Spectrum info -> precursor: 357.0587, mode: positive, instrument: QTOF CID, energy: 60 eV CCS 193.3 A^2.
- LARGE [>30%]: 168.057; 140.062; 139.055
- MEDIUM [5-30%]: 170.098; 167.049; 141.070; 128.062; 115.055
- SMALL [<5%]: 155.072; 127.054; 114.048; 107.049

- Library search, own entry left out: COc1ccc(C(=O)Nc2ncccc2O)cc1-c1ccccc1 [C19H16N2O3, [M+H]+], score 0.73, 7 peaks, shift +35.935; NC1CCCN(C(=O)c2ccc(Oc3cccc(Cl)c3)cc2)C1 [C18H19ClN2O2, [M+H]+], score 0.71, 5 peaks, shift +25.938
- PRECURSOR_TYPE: [M+H]+
- what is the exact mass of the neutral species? 356.0501
- Which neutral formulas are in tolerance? C14H16N2O5S2 (+3.8 ppm), C16H17ClO5S (+8.1 ppm), C18H8N6OS (+9.5 ppm); 151 CHNOPSFCl formulas within 10 ppm
- Which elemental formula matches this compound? C14H16N2O5S2
- Identify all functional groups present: sulfonamide, benzene ring
- Predicted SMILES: c1cc(Oc2ccc(S(=O)(=O)NC)cc2)ccc1S(=O)(=O)NC
- Which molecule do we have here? N-methyl-4-[4-(methylsulfamoyl)phenoxy]benzene-1-sulfonamide
